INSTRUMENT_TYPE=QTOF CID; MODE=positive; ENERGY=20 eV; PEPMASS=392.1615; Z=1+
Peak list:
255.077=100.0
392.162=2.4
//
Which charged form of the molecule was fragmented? [M+H]+
What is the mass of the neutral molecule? 391.1532
Neutral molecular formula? C22H21N3O4
Main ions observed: 255.077 C14H11N2O3+
Deduced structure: CCOc1ccc(NC(=O)c2ccc(NC(=O)c3ccn(C)c(=O)c3)cc2)cc1
